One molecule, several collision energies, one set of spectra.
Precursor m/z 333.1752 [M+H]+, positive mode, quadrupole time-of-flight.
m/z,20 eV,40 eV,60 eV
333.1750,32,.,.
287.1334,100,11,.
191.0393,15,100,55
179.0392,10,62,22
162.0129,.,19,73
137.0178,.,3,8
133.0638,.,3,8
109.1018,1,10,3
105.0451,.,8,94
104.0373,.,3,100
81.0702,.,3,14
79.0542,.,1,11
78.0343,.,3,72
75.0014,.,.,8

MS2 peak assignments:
287.1334 C15H19N4S+; 191.0393 C8H7N4S+; 179.0392 C7H7N4S+; 162.0129 C7H4N3S+; 109.1018 C8H13+; 81.0702 C6H9+; 79.0542 C6H7+; 78.0343 C5H4N+
What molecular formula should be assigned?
C17H24N4OS
Enter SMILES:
CCOC(CCNc1nnc(-c2ccccn2)s1)C1CCCC1
Which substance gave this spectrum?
N-(3-cyclopentyl-3-ethoxypropyl)-5-(pyridin-2-yl)-1,3,4-thiadiazol-2-amine
